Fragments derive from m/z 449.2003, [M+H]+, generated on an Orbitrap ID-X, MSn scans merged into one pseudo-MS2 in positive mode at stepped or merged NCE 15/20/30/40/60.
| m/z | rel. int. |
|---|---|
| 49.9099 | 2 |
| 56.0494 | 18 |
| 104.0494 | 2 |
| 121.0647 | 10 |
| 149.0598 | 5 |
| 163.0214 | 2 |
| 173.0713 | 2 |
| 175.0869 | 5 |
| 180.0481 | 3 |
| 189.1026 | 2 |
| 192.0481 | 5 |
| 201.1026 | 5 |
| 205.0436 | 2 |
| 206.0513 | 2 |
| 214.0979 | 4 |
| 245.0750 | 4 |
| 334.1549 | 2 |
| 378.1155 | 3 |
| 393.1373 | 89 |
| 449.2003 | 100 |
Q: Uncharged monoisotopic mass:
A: 448.1933
Q: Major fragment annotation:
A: 393.1373 C21H21N4O2S+; 245.0750 C13H13N2OS+; 175.0869 C10H11N2O+
Q: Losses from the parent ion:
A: C4H8 (butene) to 393.1373
Q: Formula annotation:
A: C25H28N4O2S
Q: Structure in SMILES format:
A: COc1ccc(-n2c(C(C)(C)C)csc2=Nc2c(C)n(C)n(-c3ccccc3)c2=O)cc1
